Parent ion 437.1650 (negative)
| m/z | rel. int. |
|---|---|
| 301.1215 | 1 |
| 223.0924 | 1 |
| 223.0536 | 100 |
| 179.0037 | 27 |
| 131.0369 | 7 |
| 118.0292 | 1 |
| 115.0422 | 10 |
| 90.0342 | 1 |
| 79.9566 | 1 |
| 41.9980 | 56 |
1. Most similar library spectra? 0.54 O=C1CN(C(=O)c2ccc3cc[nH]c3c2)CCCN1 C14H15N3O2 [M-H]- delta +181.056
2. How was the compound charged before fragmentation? [M-H]-
3. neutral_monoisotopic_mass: 438.1726
4. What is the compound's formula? C23H26N4O3S
5. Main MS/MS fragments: 223.0536 C10H11N2O2S-, 115.0422 C8H5N-, 41.9980 CNO-
6. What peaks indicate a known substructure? 41.9980 = cyanate
7. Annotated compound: 5-(DIMETHYLSULFAMOYL)-1-ETHYL-N-[2-(1H-INDOL-3-YL)ETHYL]-1H-INDOLE-2-CARBOXAMIDE
8. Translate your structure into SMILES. CCn1c(C(=O)NCCc2c[nH]c3ccccc23)cc2cc(S(=O)(=O)N(C)C)ccc21
9. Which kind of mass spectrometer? Orbitrap ID-X
10. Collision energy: 60% (normalized)
